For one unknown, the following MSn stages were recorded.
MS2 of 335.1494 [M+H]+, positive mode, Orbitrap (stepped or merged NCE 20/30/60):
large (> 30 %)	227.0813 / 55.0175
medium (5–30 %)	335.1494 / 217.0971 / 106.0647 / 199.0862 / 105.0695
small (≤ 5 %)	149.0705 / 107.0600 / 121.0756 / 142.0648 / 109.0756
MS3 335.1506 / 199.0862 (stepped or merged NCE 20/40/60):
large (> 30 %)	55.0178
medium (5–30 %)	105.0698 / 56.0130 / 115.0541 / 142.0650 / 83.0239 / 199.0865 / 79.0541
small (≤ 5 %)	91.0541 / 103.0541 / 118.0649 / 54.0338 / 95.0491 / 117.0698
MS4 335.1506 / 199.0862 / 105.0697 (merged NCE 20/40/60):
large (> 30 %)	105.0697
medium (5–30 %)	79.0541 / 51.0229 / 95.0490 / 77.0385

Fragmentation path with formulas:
C19H19N4O2+, minus C7H8N2O gives C12H11N2O+
Formula: C19H18N4O2
Smiles: Cc1ccc(-c2cc(=O)n(CC(=O)NCc3ccncc3)cn2)cc1
